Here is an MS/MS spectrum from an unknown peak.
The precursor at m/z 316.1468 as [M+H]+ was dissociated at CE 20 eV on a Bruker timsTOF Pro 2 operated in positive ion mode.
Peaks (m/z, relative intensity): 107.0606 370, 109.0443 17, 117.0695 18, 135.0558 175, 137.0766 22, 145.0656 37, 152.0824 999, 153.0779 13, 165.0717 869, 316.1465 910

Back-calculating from [M+H]+, 316.1468 - 1.0073 yields a neutral mass of 315.1395 Da.
Elemental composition C17H18FN3O2 (+3.9 ppm, RDBE 10), picked from 35 formulas within 10 ppm.
Major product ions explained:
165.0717 C10H10FO+, loss of C7H9N3O
152.0824 C7H10N3O+, loss of C10H9FO
135.0558 C7H7N2O+, loss of C10H12FNO
107.0606 C6H7N2+, loss of C11H12FNO2
Substructure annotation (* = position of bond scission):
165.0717 *C1CCCOc2c(F)cccc21
152.0824 *NC(=O)Cc1ccc(N)cn1
135.0558 *C(=O)Cc1ccc(N)cn1
107.0606 *Cc1ccc(N)cn1
Compound: Nc1ccc(CC(=O)NC2CCCOc3c(F)cccc32)nc1; Formula: C17H18FN3O2
